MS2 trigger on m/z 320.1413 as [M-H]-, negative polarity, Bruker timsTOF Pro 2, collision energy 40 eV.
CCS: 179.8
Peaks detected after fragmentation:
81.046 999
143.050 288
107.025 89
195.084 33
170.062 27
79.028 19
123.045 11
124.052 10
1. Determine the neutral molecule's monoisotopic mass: 321.1477
2. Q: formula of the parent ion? C19H18N3O2-
3. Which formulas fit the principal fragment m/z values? 143.050 C10H7O-; 107.025 C5H3N2O-; 81.046 C4H5N2-
4. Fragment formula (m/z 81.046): C4H5N2-
5. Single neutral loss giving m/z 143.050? C9H11N3O
6. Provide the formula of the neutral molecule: C19H19N3O2
7. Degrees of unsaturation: 12
8. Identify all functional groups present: amide; benzene ring; pyrazole
9. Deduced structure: O=C(Cc1ccn[nH]1)NC1CCCOc2c1ccc1ccccc21
10. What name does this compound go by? N-{2H,3H,4H,5H-naphtho[1,2-b]oxepin-5-yl}-2-(1H-pyrazol-5-yl)acetamide
